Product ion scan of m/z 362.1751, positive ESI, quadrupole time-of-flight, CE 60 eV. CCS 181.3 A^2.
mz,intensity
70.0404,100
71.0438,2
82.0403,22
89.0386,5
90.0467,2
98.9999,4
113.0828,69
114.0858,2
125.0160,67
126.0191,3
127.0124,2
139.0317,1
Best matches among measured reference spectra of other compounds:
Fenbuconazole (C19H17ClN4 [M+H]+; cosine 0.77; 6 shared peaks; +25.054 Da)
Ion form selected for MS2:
[M+H]+
Neutral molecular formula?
C18H24ClN5O
Precursor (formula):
C18H25ClN5O+
Give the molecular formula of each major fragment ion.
125.0160 C7H6Cl+, 113.0828 C4H9N4+, 89.0386 C7H5+, 82.0403 C3H4N3+, 70.0404 C2H4N3+
What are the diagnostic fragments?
125.0160 = chlorobenzyl
Groups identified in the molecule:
urea, benzene ring, aryl chloride
Compound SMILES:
CN(Cc1nnc[nH]1)C(=O)NC1CCCCCC1c1ccc(Cl)cc1
